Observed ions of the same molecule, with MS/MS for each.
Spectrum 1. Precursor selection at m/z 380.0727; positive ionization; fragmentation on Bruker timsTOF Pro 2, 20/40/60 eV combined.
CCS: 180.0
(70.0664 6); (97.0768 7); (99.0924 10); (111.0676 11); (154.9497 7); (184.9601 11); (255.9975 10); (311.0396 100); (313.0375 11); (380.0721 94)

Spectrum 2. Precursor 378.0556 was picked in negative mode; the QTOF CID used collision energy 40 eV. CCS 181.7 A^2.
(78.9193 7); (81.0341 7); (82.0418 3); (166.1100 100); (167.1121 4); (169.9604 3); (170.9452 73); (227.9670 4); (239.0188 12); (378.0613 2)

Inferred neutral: 379.0654 from 380.0727 as [M+H]+; 379.0629 from 378.0556 as [M-H]-
- From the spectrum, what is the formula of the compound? C15H18BrN5O2
- Can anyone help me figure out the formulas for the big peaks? from the [M-H]- precursor, 239.0188 C10H12BrN2-, 170.9452 C6H4BrO-, 166.1100 C7H12N5-, 81.0341 C5H5O-, 78.9193 Br-
- Putative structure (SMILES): O=C(COc1ccc(Br)cc1)N1CCN(Cc2nc[nH]n2)CC1
- Compound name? 2-(4-bromophenoxy)-1-{4-[(1H-1,2,4-triazol-3-yl)methyl]piperazin-1-yl}ethan-1-one
